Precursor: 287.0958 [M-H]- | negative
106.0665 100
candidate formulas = C16H17ClN2O (+0.5 ppm), C7H21N4O4PS (+3.3 ppm), C13H17FO6 (+7.5 ppm), C12H23Cl2FO2 (-9.8 ppm); 39 CHNOPSFCl formulas within 10 ppm
formula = C16H17ClN2O
name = N-[(1S)-1-(2-chlorophenyl)ethyl]-2-(3-methylpyridin-4-yl)acetamide
smiles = C(C)(NC(=O)Cc1ccncc1C)c1ccccc1Cl
instrument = Bruker timsTOF Pro 2
collision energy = stepped 20/40/60 eV
ccs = 168.7
